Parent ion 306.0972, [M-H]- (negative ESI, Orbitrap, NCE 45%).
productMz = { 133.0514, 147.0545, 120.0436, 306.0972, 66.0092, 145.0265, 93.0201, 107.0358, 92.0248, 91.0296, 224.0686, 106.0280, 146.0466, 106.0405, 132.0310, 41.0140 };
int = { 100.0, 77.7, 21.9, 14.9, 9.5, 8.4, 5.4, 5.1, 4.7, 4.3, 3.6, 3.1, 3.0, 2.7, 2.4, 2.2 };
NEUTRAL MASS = 307.1045
FORMULA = C14H12F3N5
GROUPS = benzene ring, pyrimidine, trifluoromethyl
SMILES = Cc1cc(NCc2ccc(C(F)(F)F)cc2)n2ncnc2n1
